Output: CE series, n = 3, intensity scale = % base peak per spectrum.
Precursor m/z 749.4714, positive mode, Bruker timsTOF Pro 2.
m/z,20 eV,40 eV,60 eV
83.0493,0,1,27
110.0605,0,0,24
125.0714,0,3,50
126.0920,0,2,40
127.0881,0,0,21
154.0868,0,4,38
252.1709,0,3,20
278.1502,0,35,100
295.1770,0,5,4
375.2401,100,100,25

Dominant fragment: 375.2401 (C20H31N4O3+) at low energy, 278.1502 (C14H20N3O3+) at high energy.
Q: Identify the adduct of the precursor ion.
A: [2M+H]+
Q: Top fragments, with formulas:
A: 375.2401 C20H31N4O3+, 278.1502 C14H20N3O3+, 252.1709 C13H22N3O2+, 127.0881 C6H11N2O+, 126.0920 C7H12NO+, 125.0714 C6H9N2O+, 110.0605 C6H8NO+, 83.0493 C5H7O+
Q: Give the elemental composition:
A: C20H30N4O3
Q: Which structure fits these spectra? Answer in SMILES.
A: O=C(NC1C2CCCC21)N1CCC(Cc2nc(C3CCOCC3)no2)CC1
Q: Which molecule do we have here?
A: N-[(1R,5S)-bicyclo[3.1.0]hexan-6-yl]-4-{[3-(oxan-4-yl)-1,2,4-oxadiazol-5-yl]methyl}piperidine-1-carboxamide
